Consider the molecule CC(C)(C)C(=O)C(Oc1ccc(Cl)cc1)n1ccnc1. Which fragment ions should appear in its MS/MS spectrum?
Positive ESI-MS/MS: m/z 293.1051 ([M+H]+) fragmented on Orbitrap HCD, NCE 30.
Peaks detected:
41.0385 3
57.0696 26
69.0696 100
82.0522 6
109.0393 5
115.0751 4
129.0100 11
137.1071 3
141.0100 15
155.0256 7
166.1101 4
197.0729 66
293.1061 5
